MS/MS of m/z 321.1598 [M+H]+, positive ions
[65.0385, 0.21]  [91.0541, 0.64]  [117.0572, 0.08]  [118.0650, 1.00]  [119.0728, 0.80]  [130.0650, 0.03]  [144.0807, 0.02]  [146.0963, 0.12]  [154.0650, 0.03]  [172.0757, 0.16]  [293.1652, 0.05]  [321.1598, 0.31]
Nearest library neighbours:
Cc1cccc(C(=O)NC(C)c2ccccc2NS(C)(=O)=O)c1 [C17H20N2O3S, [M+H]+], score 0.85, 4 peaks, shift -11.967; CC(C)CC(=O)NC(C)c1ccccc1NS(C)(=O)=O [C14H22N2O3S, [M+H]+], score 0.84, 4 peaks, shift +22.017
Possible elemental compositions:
C20H20N2O2 (+0.1 ppm), C17H24ClF3 (+2.1 ppm), C14H26Cl2N4 (-2.9 ppm); 18 CHNOPSFCl formulas within 5 ppm
Formula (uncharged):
C20H20N2O2
Identify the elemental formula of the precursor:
C20H21N2O2+
Annotate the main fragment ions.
119.0728 C8H9N+; 118.0650 C8H8N+; 91.0541 C7H7+
Top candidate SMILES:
CCc1ccccc1N1C(=O)CC(N2CCc3ccccc32)C1=O
Instrument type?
Orbitrap ID-X, MSn scans merged into one pseudo-MS2
Collision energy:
merged NCE 20/30/40/60
